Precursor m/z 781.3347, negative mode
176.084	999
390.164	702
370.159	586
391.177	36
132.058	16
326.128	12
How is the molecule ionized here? [2M-H]-
What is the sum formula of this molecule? C20H23F2N3O3
Compound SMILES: c12[nH]nc(C(=O)NC3(c4ccc(F)cc4F)CCOCC3)c1CC(C)OC2C
Instrument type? Bruker timsTOF Pro 2
Energy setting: 40 eV
CCS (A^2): 272.7
